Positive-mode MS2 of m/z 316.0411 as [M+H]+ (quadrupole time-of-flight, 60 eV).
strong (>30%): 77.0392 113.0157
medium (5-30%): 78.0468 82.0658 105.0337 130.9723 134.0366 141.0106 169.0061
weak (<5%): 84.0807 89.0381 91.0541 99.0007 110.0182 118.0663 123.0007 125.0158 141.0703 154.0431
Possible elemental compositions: C13H14ClNO4S (+2.0 ppm), C14H10ClN5S (-2.3 ppm), C8H14FN3O5S2 (-6.6 ppm), C7H14Cl2F3N3O3 (-8.3 ppm); 76 CHNOPSFCl formulas within 10 ppm. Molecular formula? C13H14ClNO4S. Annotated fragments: 169.0061 C8H6ClO2+, 113.0157 C6H6Cl+, 77.0392 C6H5+. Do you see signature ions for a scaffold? 125.0158 = chlorobenzyl, 105.0337 = benzoyl, 77.0392 = phenyl. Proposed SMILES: CC#CCN(C)S(=O)(=O)c1cc(Cl)c(C)c(C(=O)O)c1.
